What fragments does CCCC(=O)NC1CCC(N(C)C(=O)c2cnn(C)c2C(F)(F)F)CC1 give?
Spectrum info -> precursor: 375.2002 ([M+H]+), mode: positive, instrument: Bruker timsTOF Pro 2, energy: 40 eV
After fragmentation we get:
177.0276 1.00, 88.0757 0.75, 188.0634 0.64, 81.0699 0.59, 98.0968 0.50, 168.1386 0.35, 208.0695 0.34, 168.0572 0.32, 288.1325 0.30, 79.0542 0.10, 112.1125 0.08, 305.1587 0.04
CCS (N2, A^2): 186.0
